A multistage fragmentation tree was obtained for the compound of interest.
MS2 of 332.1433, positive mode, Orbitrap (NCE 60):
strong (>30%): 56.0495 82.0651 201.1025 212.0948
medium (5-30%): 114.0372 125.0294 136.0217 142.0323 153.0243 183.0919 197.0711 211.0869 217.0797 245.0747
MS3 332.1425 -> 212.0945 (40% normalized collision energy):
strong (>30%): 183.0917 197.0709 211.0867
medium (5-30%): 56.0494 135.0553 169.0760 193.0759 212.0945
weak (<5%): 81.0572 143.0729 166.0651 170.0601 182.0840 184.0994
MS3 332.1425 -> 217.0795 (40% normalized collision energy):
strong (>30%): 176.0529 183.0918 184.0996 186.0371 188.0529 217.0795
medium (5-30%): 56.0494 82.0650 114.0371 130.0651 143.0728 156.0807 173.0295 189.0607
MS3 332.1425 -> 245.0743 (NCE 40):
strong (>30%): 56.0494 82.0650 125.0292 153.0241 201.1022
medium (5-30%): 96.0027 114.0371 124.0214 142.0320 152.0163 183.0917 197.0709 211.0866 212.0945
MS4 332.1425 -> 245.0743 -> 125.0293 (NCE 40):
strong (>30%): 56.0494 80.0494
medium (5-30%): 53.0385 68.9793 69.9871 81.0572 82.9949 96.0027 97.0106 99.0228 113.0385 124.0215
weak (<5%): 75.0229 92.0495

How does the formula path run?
C17H22N3O2S+ -(C5H9NO2)-> C12H13N2S+
C17H22N3O2S+ -(C4H9NO)-> C13H13N2OS+ -(C7H6NO)-> C6H7NS+
adduct: [M+H]+
formula: C17H21N3O2S
smiles: Cc1c(CC(=S)N2CCOCC2)c(=O)n(-c2ccccc2)n1C
